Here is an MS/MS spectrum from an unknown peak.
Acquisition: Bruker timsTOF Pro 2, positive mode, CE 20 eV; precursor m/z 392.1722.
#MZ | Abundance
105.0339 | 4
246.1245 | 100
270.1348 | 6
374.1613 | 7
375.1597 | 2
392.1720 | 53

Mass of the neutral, [M+H]+ basis: 392.1722 - 1.0073 = 391.1649 Da
Against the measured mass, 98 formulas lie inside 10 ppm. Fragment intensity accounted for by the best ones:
C21H21N5O3 +1.2 ppm, 98%
C18H22FN5O4 -1.7 ppm, 98%
C19H26N3O4P -3.0 ppm, 98%
C16H22ClN9O +3.4 ppm, 98%
Coverage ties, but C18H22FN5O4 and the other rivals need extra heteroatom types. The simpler C21H21N5O3 is right (+1.2 ppm; RDBE 14).
Major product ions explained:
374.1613 C21H20N5O2+, loss of water (H2O)
270.1348 C14H16N5O+, loss of C7H6O2
246.1245 C13H16N3O2+, loss of C8H6N2O
105.0339 C7H5O+, loss of C14H17N5O2
Putative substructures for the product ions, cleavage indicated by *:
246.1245 *C1CCCCCN1C(=O)c1ccc(C(N)=O)cn1
The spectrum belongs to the C21H21N5O3 compound NC(=O)c1ccc(C(=O)N2CCCCCC2c2noc(-c3ccccc3)n2)nc1.
